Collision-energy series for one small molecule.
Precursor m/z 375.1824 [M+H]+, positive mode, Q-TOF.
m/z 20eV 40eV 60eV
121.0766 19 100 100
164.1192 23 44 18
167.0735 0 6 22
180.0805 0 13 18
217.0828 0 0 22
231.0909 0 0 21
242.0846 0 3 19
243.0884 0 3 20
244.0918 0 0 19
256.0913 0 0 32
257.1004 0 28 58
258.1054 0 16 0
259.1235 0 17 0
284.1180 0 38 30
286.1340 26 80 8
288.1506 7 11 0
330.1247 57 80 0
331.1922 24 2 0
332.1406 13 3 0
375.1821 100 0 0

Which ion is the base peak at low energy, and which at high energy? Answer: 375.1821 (C22H23N4O2+) and 121.0766 (C7H9N2+), respectively.
Determine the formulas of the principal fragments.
332.1406 C20H18N3O2+, 331.1922 C21H23N4+, 330.1247 C20H16N3O2+, 288.1506 C19H18N3+, 286.1340 C19H16N3+, 284.1180 C19H14N3+, 258.1054 C17H12N3+, 242.0846 C17H10N2+
Top-ranked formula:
C22H22N4O2
Best-matching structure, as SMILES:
CCN1CC(=Cc2cnn3c2CCC3)c2nc3ccccc3c(C(=O)O)c2C1
